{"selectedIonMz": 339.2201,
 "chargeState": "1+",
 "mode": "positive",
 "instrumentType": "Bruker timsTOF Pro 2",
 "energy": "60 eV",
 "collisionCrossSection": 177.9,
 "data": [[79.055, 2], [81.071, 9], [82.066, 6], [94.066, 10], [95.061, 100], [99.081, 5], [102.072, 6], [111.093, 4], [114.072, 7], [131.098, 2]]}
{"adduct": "[M+H]+", "formula": "C17H27FN4O2", "smiles": "Cn1ccnc1CN1CC(F)CC1CNC(=O)C1(O)CCCCC1"}
